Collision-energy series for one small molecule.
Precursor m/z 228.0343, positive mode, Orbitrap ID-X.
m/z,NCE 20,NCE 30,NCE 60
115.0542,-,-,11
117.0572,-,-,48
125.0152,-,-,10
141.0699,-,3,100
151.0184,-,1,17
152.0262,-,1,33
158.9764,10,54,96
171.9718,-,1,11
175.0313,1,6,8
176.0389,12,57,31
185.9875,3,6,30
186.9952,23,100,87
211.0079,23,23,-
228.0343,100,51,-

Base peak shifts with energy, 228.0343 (C11H12Cl2N+) first, then 141.0699 (C11H9+) at the top of the ramp.
- Determine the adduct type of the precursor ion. [M+H]+
- Annotate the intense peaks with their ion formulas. 211.0079 C11H9Cl2+, 186.9952 C8H7Cl2N+, 185.9875 C8H6Cl2N+, 176.0389 C11H9Cl+, 158.9764 C7H5Cl2+, 152.0262 C8H7ClN+, 151.0184 C8H6ClN+, 141.0699 C11H9+
- MolecularFormula: C11H11Cl2N
- Proposed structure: Clc1ccc(C23CNCC2C3)cc1Cl
- Identified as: Amitifadine
